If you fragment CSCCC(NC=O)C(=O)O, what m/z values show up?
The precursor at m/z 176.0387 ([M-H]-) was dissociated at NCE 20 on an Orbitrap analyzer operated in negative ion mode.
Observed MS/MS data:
46.996|1.00 CH3S-
70.030|0.03 C3H4NO-
84.045|0.34 C4H6NO-
98.024|0.86 C4H4NO2-
128.035|0.96 C5H6NO3-
132.049|0.05 C5H10NOS-
176.038|0.83 C6H10NO3S-
